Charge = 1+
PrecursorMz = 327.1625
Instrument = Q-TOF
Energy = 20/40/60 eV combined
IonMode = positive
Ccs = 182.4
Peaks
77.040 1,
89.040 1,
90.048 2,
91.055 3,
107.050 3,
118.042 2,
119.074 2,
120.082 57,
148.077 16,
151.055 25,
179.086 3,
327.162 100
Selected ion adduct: [M+H]+
Determine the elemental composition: C18H19FN4O
Give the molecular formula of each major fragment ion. 148.077 C9H10NO+
double_bond_equivalents: 11
Write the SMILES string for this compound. c1cc(C(=O)NC)ccc1CNc1nc2cc(F)ccc2n1CC
